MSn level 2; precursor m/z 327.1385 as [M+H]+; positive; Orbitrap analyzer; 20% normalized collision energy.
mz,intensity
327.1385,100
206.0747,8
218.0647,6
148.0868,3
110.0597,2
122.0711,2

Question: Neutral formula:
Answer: C16H18N6S
Question: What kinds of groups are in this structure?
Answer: piperazine; thiophene; pyrimidine
Question: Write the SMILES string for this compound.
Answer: CCc1nc(N2CCN(c3ncccn3)CC2)c2ccsc2n1
